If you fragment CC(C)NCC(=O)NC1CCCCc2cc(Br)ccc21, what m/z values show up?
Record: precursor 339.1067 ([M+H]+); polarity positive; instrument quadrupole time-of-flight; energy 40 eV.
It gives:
minor (0-5%): 72.0817 [C4H10N+]	128.0625 [C10H8+] | moderate (5-30%): 223.0121 [C11H12Br+]	143.0859 [C11H11+] | major (30-100%): 144.0940 [C11H12+]	129.0705 [C10H9+]
